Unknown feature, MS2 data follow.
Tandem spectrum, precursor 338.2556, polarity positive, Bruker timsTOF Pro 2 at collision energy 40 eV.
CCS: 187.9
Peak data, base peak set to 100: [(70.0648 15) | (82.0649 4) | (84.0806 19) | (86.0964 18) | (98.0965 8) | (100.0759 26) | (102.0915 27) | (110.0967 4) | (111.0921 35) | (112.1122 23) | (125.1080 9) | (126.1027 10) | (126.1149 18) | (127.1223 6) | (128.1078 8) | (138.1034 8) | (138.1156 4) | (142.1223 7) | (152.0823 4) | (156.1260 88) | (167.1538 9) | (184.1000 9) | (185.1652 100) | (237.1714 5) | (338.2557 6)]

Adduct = [M+H]+
Precursor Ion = C17H32N5O2+
Fragments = 185.1652 C10H21N2O+; 126.1149 C7H14N2+; 112.1122 C7H14N+; 111.0921 C6H11N2+; 102.0915 C5H12NO+; 100.0759 C5H10NO+; 86.0964 C5H12N+; 84.0806 C5H10N+
Formula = C17H31N5O2
Groups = alcohol, tertiary amine, piperazine, pyrazole
Smiles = CCCn1[nH]ccc1=NC(=O)CN1CCN(CC(C)O)C(CC)C1
